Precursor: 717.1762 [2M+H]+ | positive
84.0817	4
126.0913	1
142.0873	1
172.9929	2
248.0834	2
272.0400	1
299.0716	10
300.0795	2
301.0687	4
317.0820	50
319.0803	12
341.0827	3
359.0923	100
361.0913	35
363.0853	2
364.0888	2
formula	C16H20Cl2N2O3
fragments	359.0923 C16H21Cl2N2O3+; 317.0820 C14H19Cl2N2O2+; 299.0716 C14H17Cl2N2O+
name	1-acetyl-N-[2-(3,4-dichlorophenyl)ethyl]-3-hydroxypiperidine-3-carboxamide
smiles	CC(=O)N1CCCC(O)(C(=O)NCCc2ccc(Cl)c(Cl)c2)C1
instrument	Bruker timsTOF Pro 2
collision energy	20/40/60 eV combined
ccs	249.4
